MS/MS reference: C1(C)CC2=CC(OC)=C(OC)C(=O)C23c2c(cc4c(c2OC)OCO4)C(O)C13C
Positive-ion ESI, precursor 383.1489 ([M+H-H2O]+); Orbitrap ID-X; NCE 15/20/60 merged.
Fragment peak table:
s, >30%:
341.1015 [C19H17O6+]
m, 5-30%:
227.0708 [C14H11O3+] 255.0659 [C15H11O4+] 269.0820 [C16H13O4+] 271.0609 [C15H11O5+] 283.0612 [C16H11O5+] 298.0845 [C17H14O5+] 313.1070 [C18H17O5+] 326.0785 [C18H14O6+] 355.1535 [C21H23O5+] 383.1488 [C22H23O6+]
